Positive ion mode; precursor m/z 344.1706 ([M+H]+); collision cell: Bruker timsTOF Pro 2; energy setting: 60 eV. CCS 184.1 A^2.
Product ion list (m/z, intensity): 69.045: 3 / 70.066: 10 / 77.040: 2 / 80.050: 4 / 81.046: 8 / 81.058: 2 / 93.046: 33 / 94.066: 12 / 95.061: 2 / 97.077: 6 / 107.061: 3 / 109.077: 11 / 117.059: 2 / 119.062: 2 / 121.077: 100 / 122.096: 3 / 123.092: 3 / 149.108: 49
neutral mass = 343.1620
precursor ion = C15H21F3N5O+
fragments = 149.108 C9H13N2+; 97.077 C5H9N2+; 70.066 C4H8N+
formula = C15H20F3N5O
rdbe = 7
groups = tertiary amine; piperidine; pyrazole; trifluoromethyl
smiles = CCn1cc(C2CCN(Cc3nc(CC(F)(F)F)no3)CC2)cn1
